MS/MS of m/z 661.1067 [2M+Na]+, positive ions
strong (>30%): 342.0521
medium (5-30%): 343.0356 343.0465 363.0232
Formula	C12H12F3N3O2S
Precursor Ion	C24H24F6N6NaO4S2+
Instrument	Bruker timsTOF Pro 2
Collision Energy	40 eV
